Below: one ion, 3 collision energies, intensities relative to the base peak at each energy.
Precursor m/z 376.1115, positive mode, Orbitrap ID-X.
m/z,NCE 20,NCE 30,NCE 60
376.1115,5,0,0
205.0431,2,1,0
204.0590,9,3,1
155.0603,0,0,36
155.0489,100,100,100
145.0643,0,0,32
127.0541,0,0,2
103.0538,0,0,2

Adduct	[M+H]+
Fragments	155.0489 C11H7O+
Formula	C21H17N3O2S
Smiles	O=C(NCCNC(=O)c1cccc2ccccc12)c1nc2ccccc2s1
